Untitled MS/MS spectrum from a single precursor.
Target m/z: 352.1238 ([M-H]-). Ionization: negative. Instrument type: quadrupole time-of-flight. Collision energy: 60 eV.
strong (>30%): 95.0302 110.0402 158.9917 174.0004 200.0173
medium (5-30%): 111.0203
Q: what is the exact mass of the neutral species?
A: 353.1322
Q: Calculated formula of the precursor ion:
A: C15H19FN5O2S-
Q: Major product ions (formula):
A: 158.9917 C6H4FO2S-; 95.0302 C6H4F-
Q: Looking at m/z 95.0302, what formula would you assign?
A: C6H4F-
Q: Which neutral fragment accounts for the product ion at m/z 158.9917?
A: C9H15N5
Q: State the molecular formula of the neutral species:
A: C15H20FN5O2S
Q: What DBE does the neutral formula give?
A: 8
Q: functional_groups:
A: tertiary amine; sulfonamide; benzene ring; piperidine; aryl fluoride
Q: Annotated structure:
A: Cn1cc(CN2CCC(NS(=O)(=O)c3ccc(F)cc3)CC2)nn1
